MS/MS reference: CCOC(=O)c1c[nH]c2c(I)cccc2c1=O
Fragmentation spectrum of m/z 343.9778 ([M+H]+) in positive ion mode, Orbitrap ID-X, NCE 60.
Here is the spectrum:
**abundant (30-100%)** 315.9467 [C10H7INO3+] 189.0421 [C10H7NO3+] 143.0366 [C9H5NO+]
**less abundant (5-30%)** 297.9364 [C10H5INO2+] 253.9463 [C9H5IN+] 171.0316 [C10H5NO2+] 158.0236 [C9H4NO2+]
